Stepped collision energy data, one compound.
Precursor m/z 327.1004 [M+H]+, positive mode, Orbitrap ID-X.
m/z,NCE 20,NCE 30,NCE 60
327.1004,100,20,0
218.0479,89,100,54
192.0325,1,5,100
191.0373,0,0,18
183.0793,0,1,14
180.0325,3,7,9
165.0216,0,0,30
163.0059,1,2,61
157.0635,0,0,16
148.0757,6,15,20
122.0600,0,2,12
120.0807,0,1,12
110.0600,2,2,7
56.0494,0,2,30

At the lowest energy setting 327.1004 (C17H16ClN4O+) is the base peak; at the highest, 192.0325 (C9H7ClN3+) is.
fragments: 218.0479 C11H9ClN3+, 192.0325 C9H7ClN3+, 191.0373 C10H8ClN2+, 165.0216 C8H6ClN2+, 163.0059 C8H4ClN2+, 157.0635 C9H7N3+, 148.0757 C9H10NO+, 122.0600 C7H8NO+
formula: C17H15ClN4O
smiles: c1(C)cc(OC2CN(c3ncnc4ccc(Cl)cc34)C2)ccn1
